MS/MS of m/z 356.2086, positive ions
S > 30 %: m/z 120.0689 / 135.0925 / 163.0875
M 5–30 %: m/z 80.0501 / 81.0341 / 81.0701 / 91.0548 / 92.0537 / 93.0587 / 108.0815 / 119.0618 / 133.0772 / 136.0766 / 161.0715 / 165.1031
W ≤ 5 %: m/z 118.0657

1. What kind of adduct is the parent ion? [M+H]+
2. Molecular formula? C19H25N5O2
3. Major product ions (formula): 163.0875 C9H11N2O+, 136.0766 C8H10NO+, 135.0925 C8H11N2+, 120.0689 C7H8N2+, 119.0618 C7H7N2+, 108.0815 C7H10N+, 91.0548 C7H7+, 81.0701 C6H9+
4. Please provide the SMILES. CCc1ncnc(CC)c1C(=O)N1CC2CCCC2(c2nnc(C)o2)C1
5. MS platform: Bruker timsTOF Pro 2
6. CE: 60 eV
7. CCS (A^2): 185.9
